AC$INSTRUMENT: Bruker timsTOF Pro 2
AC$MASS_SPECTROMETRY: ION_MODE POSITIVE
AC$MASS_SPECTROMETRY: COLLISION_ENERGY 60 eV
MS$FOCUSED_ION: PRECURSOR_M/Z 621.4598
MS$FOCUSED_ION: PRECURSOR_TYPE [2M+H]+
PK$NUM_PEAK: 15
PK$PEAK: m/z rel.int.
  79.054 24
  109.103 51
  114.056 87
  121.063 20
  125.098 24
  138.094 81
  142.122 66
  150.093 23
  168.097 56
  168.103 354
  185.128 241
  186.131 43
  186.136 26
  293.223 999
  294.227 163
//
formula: C17H30N2O3
smiles: CCC1(O)CCC(NC(=O)N2CCC3(CCCOC3)C2)CC1
